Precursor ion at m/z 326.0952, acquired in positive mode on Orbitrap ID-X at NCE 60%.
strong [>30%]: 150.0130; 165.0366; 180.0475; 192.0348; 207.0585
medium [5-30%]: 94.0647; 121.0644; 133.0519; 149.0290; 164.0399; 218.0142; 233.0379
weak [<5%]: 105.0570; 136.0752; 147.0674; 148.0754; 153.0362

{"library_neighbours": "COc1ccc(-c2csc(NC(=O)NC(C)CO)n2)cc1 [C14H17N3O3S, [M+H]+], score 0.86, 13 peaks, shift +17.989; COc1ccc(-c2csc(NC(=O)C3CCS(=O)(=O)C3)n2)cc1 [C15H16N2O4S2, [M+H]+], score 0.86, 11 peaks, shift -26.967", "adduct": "[M+H]+", "candidate_formulas": "C12H16ClN7S (+0.9 ppm), C9H16F5N3O2S (-1.3 ppm), C17H15N3O2S (-1.8 ppm), C11H14F3N3O5 (-1.9 ppm); 34 CHNOPSFCl formulas within 5 ppm", "formula": "C17H15N3O2S", "fragments": "207.0585 C10H11N2OS+, 192.0348 C9H8N2OS+, 164.0399 C8H8N2S+", "smiles": "COc1ccc(-c2csc(NC(=O)Nc3ccccc3)n2)cc1"}
